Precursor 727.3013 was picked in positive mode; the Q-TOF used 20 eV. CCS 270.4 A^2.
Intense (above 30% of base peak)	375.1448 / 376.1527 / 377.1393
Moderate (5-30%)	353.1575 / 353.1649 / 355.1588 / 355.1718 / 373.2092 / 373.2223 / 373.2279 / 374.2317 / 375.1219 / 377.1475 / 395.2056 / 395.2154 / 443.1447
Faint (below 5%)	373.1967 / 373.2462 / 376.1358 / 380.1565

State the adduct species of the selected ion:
[2M+Na]+
Monoisotopic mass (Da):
352.1554
Candidate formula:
C18H25ClN2O3
